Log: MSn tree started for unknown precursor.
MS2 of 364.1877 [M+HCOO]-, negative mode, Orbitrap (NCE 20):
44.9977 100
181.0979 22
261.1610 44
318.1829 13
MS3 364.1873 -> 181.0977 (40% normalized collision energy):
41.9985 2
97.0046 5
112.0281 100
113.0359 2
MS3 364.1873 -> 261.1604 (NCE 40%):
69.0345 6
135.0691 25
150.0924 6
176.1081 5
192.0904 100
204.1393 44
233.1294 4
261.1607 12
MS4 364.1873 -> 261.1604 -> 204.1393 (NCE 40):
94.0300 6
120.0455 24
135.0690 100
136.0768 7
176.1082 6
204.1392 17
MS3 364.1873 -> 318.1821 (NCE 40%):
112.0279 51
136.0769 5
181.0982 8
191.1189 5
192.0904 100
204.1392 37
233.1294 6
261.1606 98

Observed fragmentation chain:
C18H26N3O5- -(C9H13NO3)-> C9H13N2O2-
C18H26N3O5- -(C3H5NO3)-> C15H21N2O2- -(C2H3NO)-> C13H18NO-
C18H26N3O5- -(CH2O2)-> C17H24N3O3-
formula	C17H25N3O3
smiles	CCc1cc(C(=O)N(CC(=O)NC)CC2CCC2)cn(C)c1=O
